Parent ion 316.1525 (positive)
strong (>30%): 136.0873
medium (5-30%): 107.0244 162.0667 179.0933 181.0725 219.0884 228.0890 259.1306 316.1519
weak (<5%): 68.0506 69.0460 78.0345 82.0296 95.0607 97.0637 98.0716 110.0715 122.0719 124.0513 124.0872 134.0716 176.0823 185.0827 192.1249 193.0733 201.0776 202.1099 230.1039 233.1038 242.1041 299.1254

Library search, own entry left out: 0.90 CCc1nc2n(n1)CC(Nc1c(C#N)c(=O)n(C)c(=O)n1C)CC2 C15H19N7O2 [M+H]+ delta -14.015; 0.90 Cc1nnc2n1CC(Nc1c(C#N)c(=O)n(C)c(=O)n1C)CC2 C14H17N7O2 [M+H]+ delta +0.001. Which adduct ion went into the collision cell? [M+H]+. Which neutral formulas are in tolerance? C8H23Cl2N9 (-0.4 ppm), C14H17N7O2 (+2.7 ppm), C15H26NO2PS (+9.6 ppm), C8H22ClN7O4 (+9.7 ppm); 38 CHNOPSFCl formulas within 10 ppm. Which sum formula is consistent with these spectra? C14H17N7O2. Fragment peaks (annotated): 219.0884 C10H11N4O2+, 181.0725 C7H9N4O2+, 136.0873 C7H10N3+. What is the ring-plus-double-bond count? 10. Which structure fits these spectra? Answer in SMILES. Cc1nc2n(n1)CC(Nc1c(C#N)c(=O)n(C)c(=O)n1C)CC2. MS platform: Bruker timsTOF Pro 2. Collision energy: 40 eV. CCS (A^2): 170.9.
